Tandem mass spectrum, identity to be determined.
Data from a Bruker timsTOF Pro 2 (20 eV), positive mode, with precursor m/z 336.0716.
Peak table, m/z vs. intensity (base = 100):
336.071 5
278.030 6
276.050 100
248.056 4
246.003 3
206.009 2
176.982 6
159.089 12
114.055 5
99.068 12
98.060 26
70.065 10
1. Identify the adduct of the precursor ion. [M+H]+
2. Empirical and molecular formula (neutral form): C13H15F2NO5S
3. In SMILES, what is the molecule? COC(=O)C1CN(S(=O)(=O)c2ccc(F)c(F)c2)CC(C)O1
